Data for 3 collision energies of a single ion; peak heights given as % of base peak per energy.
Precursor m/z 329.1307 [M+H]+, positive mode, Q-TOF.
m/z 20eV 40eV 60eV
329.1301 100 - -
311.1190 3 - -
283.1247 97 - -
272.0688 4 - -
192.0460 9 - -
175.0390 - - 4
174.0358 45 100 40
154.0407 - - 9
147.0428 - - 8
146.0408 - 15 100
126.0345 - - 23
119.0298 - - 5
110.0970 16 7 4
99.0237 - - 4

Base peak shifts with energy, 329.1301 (C18H18FN2O3+) first, then 146.0408 (C9H5FN+) at the top of the ramp.
{"formula": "C18H17FN2O3", "smiles": "O=C(O)C1C2CCCC2CN1C(=O)c1cc(F)cc2cccnc12", "name": "2-(6-fluoroquinoline-8-carbonyl)-octahydrocyclopenta[c]pyrrole-1-carboxylic acid"}
